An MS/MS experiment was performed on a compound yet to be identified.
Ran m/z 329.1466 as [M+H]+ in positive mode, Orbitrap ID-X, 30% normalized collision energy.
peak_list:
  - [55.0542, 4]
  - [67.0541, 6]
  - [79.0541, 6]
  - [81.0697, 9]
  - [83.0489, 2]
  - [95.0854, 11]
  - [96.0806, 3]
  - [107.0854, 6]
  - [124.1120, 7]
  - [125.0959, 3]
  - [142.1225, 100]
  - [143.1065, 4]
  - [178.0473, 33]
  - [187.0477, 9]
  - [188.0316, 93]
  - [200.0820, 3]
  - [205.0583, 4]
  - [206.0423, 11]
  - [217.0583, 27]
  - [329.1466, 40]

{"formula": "C16H19F3N2O2", "smiles": "c1(CC(=O)N2CC(C3CCOCC3)C2)cc(C(F)(F)F)ccn1"}
